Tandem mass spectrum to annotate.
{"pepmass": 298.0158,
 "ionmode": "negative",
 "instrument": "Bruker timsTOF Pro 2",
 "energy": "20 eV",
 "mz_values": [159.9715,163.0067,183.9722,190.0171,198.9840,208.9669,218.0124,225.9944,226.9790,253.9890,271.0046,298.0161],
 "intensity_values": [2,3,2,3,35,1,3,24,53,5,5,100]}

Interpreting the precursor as [M-H]- gives M = 298.0158 + 1.0073, i.e. 299.0231 Da.
Formula: C12H11Cl2N3O2, +0.8 ppm, RDBE 8 (one of 60 candidates at 10 ppm).
My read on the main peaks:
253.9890 C10H6Cl2N3O-, loss of C2H4O
225.9944 C9H6Cl2N3-, loss of C3H4O2
190.0171 C9H5ClN3-, loss of C3H5ClO2
Cleaved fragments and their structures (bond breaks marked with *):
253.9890 *C(=O)Nc1cnn(-c2ccc(Cl)cc2Cl)c1
225.9944 *Nc1cnn(-c2ccc(Cl)cc2Cl)c1
Note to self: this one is CC(O)C(=O)Nc1cnn(-c2ccc(Cl)cc2Cl)c1, C12H11Cl2N3O2.
